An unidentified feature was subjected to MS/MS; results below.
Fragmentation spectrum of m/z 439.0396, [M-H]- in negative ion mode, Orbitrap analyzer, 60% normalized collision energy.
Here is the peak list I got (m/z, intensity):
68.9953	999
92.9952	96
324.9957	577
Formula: C16H11ClF6N4O2
Smiles: Cn1c2c(c(=O)n(C)c1=O)C(C(F)(F)F)(C(F)(F)F)N=C(c1ccc(Cl)cc1)N2
